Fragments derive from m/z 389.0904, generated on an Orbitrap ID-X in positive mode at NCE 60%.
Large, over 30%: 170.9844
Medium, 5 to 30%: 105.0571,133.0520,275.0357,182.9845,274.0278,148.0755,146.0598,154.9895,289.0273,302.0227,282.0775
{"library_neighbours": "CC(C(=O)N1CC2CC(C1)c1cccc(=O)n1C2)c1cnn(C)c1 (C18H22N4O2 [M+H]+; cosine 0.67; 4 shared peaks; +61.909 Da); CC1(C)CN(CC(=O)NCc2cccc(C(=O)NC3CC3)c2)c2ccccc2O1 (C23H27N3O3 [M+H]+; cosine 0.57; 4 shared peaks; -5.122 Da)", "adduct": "[M+H]+", "formula": "C19H17ClN2O5", "fragments": "302.0227 C15H9ClNO4+; 282.0775 C16H12NO4+; 274.0278 C14H9ClNO3+; 148.0755 C9H10NO+; 146.0598 C9H8NO+", "smiles": "CCNC(=O)c1noc(-c2cc(Cl)c(O)cc2O)c1-c1ccc(OC)cc1"}
